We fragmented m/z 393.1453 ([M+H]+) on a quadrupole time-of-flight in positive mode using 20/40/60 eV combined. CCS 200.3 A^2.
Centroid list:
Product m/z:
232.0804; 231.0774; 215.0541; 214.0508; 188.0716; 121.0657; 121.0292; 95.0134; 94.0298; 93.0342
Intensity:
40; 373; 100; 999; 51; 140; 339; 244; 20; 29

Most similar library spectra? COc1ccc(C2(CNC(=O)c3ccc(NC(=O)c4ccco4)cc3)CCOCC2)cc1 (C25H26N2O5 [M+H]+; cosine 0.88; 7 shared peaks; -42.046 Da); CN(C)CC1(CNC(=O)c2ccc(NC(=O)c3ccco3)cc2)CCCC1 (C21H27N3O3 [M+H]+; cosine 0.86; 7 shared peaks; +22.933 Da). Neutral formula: C22H20N2O5. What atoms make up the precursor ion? C22H21N2O5+. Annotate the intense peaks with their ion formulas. 231.0774 C12H11N2O3+; 214.0508 C12H8NO3+; 95.0134 C5H3O2+. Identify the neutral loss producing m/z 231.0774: C10H10O2. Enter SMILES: COC(=O)CC(NC(=O)c1ccc(NC(=O)c2ccco2)cc1)c1ccccc1.
